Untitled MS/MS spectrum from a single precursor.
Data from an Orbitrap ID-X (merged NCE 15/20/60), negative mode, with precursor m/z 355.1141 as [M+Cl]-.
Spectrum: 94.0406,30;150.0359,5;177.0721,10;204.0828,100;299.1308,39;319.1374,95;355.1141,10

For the [M+Cl]- case the neutral comes to 355.1141 - 34.9694 = 320.1447 Da.
Of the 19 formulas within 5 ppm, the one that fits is C16H18F2N4O (-0.5 ppm, RDBE 9).
Given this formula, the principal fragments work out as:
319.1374 C16H17F2N4O-, loss of hydrogen chloride (ClH)
299.1308 C16H16FN4O-, loss of ClFH2
204.0828 C12H11FNO-, loss of C4H7ClFN3
177.0721 C11H10FO-, loss of C5H8ClFN4
150.0359 C8H5FNO-, loss of C8H13ClFN3
94.0406 C4H4N3-, loss of C12H14ClF2NO
Putative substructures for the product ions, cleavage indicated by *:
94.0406 *C(C)c1ncn[nH]1
This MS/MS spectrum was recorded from CC(NC(=O)C1(c2ccc(F)cc2F)CCCC1)c1ncn[nH]1, which has the formula C16H18F2N4O.
